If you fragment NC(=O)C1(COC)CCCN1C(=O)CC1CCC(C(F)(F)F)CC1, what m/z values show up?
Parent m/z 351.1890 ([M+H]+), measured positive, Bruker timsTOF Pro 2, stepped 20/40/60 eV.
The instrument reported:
82.0658|10 "C5H8N+"
114.0919|100 "C6H12NO+"
125.0766|4 "C8H10F+"
145.0830|5 "C8H11F2+"
159.1135|2 "C7H15N2O2+"
165.0892|2 "C8H12F3+"
306.1684|19 "C15H23F3NO2+"
319.1638|9 "C15H22F3N2O2+"
334.1635|12 "C16H23F3NO3+"
